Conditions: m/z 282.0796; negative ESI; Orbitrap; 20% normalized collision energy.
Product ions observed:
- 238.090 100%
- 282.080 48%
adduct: [M-H]-
formula: C13H17NO4S
groups: carboxylic acid, sulfonamide, benzene ring
smiles: O=C(O)c1ccc(S(=O)(=O)NC2CCCCC2)cc1
